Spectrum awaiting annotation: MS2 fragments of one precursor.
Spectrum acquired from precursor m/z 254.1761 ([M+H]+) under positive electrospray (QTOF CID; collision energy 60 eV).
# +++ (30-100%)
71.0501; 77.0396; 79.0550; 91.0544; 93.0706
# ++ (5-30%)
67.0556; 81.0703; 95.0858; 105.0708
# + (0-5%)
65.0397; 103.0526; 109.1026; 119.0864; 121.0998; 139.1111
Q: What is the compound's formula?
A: C14H23NO3
Q: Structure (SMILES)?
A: O=C(NCC1CC2CCCCC2O1)C1CCCO1
